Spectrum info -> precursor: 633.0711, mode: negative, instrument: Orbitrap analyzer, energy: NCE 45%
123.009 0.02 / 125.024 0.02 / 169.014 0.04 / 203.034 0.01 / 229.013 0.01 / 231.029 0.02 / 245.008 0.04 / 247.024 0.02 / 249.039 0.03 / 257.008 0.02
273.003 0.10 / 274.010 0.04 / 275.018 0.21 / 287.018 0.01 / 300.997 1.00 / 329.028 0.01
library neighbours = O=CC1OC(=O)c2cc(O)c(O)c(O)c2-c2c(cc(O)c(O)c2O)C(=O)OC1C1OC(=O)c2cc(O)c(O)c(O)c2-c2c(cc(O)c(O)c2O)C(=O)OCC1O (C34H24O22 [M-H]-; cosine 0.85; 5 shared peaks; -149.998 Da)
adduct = [M-H]-
neutral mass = 634.0806
formula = C27H22O18
class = Hydrolyzable tannins
np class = Shikimates and Phenylpropanoids > Phenolic acids (C6-C1)
smiles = c1c(C(=O)OC2OC3COC(=O)c4cc(O)c(O)c(O)c4-c4c(cc(O)c(O)c4O)C(=O)OC(C3O)C2O)cc(O)c(O)c1O
name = Corilagin
